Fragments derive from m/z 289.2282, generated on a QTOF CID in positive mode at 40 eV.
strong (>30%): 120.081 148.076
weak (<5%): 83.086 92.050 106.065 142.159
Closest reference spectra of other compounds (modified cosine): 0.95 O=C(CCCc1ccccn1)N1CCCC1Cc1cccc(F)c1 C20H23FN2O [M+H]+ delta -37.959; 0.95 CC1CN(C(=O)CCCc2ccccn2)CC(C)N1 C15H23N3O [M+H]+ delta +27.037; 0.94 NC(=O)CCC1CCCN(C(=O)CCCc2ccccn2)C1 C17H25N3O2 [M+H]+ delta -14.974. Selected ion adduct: [M+H]+. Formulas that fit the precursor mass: C18H28N2O (+2.6 ppm), C11H25FN8 (+8.0 ppm), C15H32N2OS (-9.1 ppm); 6 CHNOPSFCl formulas within 10 ppm. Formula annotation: C18H28N2O. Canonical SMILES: CCC(C)(C)C1CCCN1C(=O)CCCc1ccccn1.
